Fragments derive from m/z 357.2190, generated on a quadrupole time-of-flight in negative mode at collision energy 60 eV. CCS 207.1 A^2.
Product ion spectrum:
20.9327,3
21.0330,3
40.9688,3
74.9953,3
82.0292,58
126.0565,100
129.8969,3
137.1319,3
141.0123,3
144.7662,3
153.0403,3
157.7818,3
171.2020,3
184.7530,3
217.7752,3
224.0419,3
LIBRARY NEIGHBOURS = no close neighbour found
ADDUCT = [M-H]-
CANDIDATE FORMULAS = C21H30N2O3 (+1.8 ppm), C21H30F4 (-5.8 ppm), C18H34N2O3S (-7.6 ppm), C16H28F2N6O (-8.3 ppm); 29 CHNOPSFCl formulas within 10 ppm
FORMULA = C21H30N2O3
GROUPS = carboxylic acid, amide, tertiary amine, benzene ring, piperidine, pyrrolidine
SMILES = C(=O)(O)C1CCCN1CC(=O)N1CCC(CCc2ccc(C)cc2)CC1
